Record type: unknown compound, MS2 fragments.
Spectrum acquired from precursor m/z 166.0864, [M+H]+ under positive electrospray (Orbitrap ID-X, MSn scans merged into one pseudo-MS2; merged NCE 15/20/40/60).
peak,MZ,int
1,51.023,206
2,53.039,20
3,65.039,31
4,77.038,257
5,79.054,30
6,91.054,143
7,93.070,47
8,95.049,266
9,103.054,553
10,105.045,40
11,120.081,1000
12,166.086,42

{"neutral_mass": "165.0790", "fragments": "120.081 C8H10N+, 103.054 C8H7+, 77.038 C6H5+", "neutral_losses": "CH2O2 (formic acid (or H2O + CO)) to 120.081", "diagnostic_ions": "120.081 = phenylalanine immonium, 91.054 = benzyl/tropylium, 77.038 = phenyl", "formula": "C9H11NO2", "groups": "carboxylic acid, primary amine, benzene ring", "smiles": "NC(Cc1ccccc1)C(=O)O", "name": "phenylalanine", "reported_from": "Caenorhabditis elegans, Escherichia coli and others"}
